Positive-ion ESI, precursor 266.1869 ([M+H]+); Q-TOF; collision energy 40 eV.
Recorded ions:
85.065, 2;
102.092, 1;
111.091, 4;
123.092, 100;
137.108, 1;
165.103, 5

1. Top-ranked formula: C14H23N3O2
2. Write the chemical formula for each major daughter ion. 165.103 C9H13N2O+, 123.092 C7H11N2+, 111.091 C6H11N2+
3. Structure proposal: Cc1nn(C)c(C)c1CCC(=O)NCC1CCCO1
